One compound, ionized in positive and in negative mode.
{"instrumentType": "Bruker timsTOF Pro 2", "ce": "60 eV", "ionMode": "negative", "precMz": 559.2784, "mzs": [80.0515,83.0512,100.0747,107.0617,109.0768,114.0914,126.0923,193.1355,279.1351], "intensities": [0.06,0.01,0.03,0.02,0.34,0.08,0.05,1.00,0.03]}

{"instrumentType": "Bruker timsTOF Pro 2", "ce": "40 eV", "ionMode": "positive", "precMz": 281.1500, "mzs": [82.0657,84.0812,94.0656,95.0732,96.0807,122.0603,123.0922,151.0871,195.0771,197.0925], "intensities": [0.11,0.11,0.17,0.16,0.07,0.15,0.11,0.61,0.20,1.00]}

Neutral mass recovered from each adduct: 280.1428 from 559.2784 as [2M-H]-, 280.1427 from 281.1500 as [M+H]+.
- Anyone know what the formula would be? C14H20N2O4
- Main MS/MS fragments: from the [2M-H]- precursor, 279.1351 C14H19N2O4-, 193.1355 C11H17N2O-, 126.0923 C7H12NO-, 114.0914 C6H12NO-, 80.0515 C5H6N-
- Annotated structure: CCCCC(=O)N1CCC(c2cc(C(=O)O)on2)CC1
- Identify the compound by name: 3-(1-pentanoylpiperidin-4-yl)-1,2-oxazole-5-carboxylic acid
